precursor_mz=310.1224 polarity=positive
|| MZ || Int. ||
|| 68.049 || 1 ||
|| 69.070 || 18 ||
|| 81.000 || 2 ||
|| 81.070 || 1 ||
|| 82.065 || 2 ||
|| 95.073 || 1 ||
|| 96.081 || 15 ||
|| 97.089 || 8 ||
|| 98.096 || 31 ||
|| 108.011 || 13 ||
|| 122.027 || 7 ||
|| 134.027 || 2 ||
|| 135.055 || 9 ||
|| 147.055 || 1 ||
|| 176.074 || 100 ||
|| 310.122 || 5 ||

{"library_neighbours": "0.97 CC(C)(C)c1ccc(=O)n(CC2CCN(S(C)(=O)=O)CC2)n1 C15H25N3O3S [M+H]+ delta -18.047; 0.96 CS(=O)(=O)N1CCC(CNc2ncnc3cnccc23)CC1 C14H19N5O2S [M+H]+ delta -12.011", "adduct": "[M+H]+", "formula": "C14H19N3O3S", "fragments": "176.074 C7H14NO2S+; 98.096 C6H12N+; 69.070 C5H9+", "smiles": "CS(=O)(=O)N1CCC(CNc2nc3ccccc3o2)CC1", "instrument": "Orbitrap ID-X", "collision_energy": "NCE 45%"}
